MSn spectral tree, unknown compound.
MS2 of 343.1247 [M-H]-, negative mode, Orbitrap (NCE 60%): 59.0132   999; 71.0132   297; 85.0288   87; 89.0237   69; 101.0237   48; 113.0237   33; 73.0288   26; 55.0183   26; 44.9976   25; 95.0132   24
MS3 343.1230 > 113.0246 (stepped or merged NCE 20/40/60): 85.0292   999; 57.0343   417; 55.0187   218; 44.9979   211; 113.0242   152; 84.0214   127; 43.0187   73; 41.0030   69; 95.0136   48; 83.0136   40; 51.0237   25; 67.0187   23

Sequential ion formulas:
C12H23O11- -(C7H18O8)-> C5H5O3-
FORMULA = C12H24O11
CLASS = Lipids and lipid-like molecules > Fatty Acyls > Fatty acyl glycosides
SMILES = OCC(O)C(O)C(OC1OC(CO)C(O)C(O)C1O)C(O)CO
